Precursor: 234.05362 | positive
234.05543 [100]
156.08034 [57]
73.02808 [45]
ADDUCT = [M+Na]+
FORMULA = C10H10FNO3
PRECURSOR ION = C10H10FNNaO3+
RDBE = 6
SMILES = CC(=O)N(C)c1c(F)cccc1C(=O)O
INSTRUMENT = Orbitrap ID-X
COLLISION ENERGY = NCE 20/30/60 merged
